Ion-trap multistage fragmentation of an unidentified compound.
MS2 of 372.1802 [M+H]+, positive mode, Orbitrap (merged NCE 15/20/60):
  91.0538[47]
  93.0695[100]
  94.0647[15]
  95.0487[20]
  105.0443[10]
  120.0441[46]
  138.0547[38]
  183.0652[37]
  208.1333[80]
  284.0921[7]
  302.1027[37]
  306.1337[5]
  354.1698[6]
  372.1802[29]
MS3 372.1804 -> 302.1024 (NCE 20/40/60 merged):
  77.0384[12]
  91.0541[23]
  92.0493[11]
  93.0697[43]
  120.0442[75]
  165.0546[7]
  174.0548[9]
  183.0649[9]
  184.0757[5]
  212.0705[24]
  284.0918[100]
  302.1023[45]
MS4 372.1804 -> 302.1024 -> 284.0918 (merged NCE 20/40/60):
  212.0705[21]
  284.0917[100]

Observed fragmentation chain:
C21H26NO5+ -(C5H10)-> C16H16NO5+ -(H2O)-> C16H14NO4+
1. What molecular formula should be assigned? C21H25NO5
2. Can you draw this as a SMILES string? CCCCCOC(=O)c1ccc(NC(=O)C2C3CC4OC(=O)C2C4C3)cc1
3. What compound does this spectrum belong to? pentyl 4-{[(2-oxohexahydro-2H-3,5-methanocyclopenta[b]furan-7-yl)carbonyl]amino}benzoate
